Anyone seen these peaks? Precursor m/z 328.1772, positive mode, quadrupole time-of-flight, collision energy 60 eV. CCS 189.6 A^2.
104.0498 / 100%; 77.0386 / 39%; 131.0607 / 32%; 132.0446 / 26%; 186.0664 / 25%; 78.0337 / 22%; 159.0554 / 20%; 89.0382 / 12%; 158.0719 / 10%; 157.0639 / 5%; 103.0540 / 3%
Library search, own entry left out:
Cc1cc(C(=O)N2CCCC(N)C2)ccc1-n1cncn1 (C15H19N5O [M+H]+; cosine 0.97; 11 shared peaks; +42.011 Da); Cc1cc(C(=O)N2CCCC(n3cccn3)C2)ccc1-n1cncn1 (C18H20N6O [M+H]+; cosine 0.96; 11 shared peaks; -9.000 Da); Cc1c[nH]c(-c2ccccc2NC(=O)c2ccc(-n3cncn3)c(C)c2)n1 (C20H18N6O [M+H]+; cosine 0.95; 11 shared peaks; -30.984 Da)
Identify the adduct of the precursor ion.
[M+H]+
Deduce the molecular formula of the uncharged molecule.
C17H21N5O2
What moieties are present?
amide, tertiary amine, benzene ring, morpholine, pyrrolidine
Proposed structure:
c1cc(C(=O)N2CC3OCCN(C)C3C2)cc(C)c1-n1cncn1
Exam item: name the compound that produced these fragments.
1-{4-[(4aS,7aR)-4-methyl-octahydropyrrolo[3,4-b][1,4]oxazine-6-carbonyl]-2-methylphenyl}-1H-1,2,4-triazole
